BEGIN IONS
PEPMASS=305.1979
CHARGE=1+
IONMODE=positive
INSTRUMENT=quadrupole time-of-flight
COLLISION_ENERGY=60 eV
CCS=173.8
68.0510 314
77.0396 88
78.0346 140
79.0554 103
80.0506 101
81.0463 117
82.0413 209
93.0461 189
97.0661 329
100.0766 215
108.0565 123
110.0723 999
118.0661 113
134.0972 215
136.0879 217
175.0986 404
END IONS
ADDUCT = [M+H]+
FORMULA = C16H24N4O2
GROUPS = methoxy, tertiary amine, pyrrolidine
NAME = 3-cyclopropyl-5-[(2S,4R)-1-[(5,6-dihydro-2H-pyran-3-yl)methyl]-4-methoxypyrrolidin-2-yl]-1H-1,2,4-triazole
SMILES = COC1CC(c2nc(C3CC3)n[nH]2)N(CC2=CCCOC2)C1
